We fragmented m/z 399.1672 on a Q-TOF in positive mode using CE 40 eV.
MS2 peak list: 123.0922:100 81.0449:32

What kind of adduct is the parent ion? [M+H]+. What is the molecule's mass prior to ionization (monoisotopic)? 398.1588. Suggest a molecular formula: C18H24F2N4O2S. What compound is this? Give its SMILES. CCCn1cc(CN2CCCN(S(=O)(=O)c3cc(F)cc(F)c3)CC2)cn1.
